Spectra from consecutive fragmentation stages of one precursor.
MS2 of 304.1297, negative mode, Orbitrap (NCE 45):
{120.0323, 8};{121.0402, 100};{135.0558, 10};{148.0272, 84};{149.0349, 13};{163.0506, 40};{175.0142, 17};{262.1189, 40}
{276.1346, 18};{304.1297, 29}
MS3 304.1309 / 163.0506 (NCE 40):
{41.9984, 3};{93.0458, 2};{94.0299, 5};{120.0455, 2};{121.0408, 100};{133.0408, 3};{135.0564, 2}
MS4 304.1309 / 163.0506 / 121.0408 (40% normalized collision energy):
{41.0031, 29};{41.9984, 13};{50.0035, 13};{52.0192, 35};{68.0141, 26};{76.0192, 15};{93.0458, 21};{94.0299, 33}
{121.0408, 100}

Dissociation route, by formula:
C15H18N3O4-, minus C7H11NO2 gives C8H7N2O2-, minus C2H2O gives C6H5N2O-
adduct	[M-H]-
formula	C15H19N3O4
smiles	NC(C(=O)Nc1ccc2c(c1)OCC(=O)N2)C1CCOCC1
